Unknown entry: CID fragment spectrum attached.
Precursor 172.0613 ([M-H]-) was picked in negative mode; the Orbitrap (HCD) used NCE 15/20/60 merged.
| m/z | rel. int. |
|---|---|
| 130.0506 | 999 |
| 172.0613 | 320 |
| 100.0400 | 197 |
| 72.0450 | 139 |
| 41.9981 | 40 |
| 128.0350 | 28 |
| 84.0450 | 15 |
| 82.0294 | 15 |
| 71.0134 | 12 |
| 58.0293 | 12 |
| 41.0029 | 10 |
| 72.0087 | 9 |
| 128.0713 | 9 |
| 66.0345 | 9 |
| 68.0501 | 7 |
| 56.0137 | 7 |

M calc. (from [M-H]-): 172.0613 + 1.0073 = 173.0686 Da
Within 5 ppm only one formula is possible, C7H11NO4, with an error of -1.3 ppm and RDBE 3.
Product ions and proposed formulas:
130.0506 C5H8NO3-, loss of ketene (C2H2O)
100.0400 C4H6NO2-, loss of C3H4O2
72.0450 C3H6NO-, loss of C4H4O3
41.9981 CNO-, loss of C6H10O3; cyanate
Fragment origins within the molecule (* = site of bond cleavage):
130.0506 *N1CC(O)CC1C(=O)O
100.0400 *C(O)CN(*)C(C)=O
72.0450 *CN(*)C(C)=O
Compound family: Amino acids, peptides, and analogues
The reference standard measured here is Oxaceprol, C7H11NO4, CC(=O)N1CC(O)CC1C(=O)O.
